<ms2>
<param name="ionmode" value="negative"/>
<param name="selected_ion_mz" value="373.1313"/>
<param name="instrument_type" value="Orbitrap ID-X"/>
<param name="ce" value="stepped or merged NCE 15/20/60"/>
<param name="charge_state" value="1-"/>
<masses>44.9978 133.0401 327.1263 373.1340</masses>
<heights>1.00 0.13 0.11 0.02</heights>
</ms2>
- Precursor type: [M+HCOO]-
- Exact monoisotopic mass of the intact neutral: 328.1336
- Determine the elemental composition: C17H17FN4O2
- Which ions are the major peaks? 327.1263 C17H16FN4O2-, 133.0401 C7H5N2O-
- Which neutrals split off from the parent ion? CH2O2 (formic acid from the adduct) to 327.1263
- What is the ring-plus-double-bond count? 11
- Identify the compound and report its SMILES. c1coc(-c2cnn(CCNC(=O)NCc3ccc(F)cc3)c2)c1
